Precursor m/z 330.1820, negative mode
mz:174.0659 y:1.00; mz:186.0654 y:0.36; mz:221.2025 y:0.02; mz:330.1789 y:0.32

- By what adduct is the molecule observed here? [M-H]-
- Which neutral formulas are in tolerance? C16H27F2N3S (-0.3 ppm), C18H25N3O3 (-1.0 ppm), C18H28ClF2N (+4.4 ppm), C16H24F3N3O (+6.4 ppm), C12H27F2N3O5 (-7.9 ppm); 24 CHNOPSFCl formulas within 10 ppm
- Provide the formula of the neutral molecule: C18H25N3O3
- Propose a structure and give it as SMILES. CC(C)(CNC(=O)CNc1ccc(C#N)cc1)C1(O)CCOCC1
- MS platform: Bruker timsTOF Pro 2
- Which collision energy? 40 eV
- CCS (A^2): 196.0
